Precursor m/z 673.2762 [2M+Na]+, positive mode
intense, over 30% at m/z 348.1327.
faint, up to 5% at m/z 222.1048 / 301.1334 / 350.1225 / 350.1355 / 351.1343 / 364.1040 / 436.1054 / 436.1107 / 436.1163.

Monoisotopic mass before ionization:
325.1426
Top-ranked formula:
C18H19N3O3
Peak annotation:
348.1327 C18H19N3NaO3+
Record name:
(4aR,7aS)-1-(4-hydroxy-8-methylquinoline-3-carbonyl)-octahydro-1H-pyrrolo[3,4-b]pyridin-5-one
SMILES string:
c1cc(C)c2ncc(C(=O)N3CCCC4C(=O)NCC43)c(O)c2c1
Which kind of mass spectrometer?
Bruker timsTOF Pro 2
Collision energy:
stepped 20/40/60 eV
Collision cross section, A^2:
249.6
